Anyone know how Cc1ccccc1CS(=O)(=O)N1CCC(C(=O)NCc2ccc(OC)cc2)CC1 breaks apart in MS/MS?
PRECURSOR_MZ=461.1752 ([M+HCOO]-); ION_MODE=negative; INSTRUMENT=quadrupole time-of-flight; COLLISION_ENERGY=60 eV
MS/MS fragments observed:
mz,intensity,formula
247.1458,100,C14H19N2O2-
231.1140,29,C13H15N2O2-
120.0450,19,C7H6NO-
79.9811,8,H2NO2S-
245.1288,5,C14H17N2O2-
218.1173,3,C13H16NO2-
188.0712,3,C11H10NO2-
184.0462,2,
118.0288,2,C7H4NO-
CCS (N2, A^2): 211.9
